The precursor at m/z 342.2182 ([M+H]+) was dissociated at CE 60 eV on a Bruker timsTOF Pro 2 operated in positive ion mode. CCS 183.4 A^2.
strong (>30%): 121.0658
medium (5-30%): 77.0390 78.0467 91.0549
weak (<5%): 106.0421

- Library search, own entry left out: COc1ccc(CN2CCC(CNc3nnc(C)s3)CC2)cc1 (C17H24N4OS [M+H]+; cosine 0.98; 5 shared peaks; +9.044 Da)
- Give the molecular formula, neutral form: C20H27N3O2
- Characteristic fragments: 121.0658 = methoxybenzyl, 91.0549 = benzyl/tropylium, 77.0390 = phenyl
- What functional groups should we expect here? amide; methoxy; tertiary amine; nitrile; benzene ring
- Title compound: 1-{4-[(4-methoxyphenyl)methyl]-1,4-diazepane-1-carbonyl}cyclopentane-1-carbonitrile
- Top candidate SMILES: COc1ccc(CN2CCCN(C(=O)C3(C#N)CCCC3)CC2)cc1
